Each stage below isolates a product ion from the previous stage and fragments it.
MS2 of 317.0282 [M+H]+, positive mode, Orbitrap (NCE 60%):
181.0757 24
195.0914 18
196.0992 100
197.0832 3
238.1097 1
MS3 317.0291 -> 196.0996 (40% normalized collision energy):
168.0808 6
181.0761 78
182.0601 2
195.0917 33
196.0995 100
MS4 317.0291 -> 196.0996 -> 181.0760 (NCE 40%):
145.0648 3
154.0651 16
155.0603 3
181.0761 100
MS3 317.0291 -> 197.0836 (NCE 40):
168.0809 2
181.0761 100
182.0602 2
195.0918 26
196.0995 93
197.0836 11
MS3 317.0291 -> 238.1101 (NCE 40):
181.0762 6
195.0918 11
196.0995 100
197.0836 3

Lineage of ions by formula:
C15H14BrN2O+ -(C2H2BrO)-> C13H12N2+ -(CH3)-> C12H9N2+
C15H14BrN2O+ -(Br)-> C15H14N2O+
Chemical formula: C15H13BrN2O. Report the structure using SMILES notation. CC(=O)Nc1ccc2c(c1)c1cc(Br)ccc1n2C.
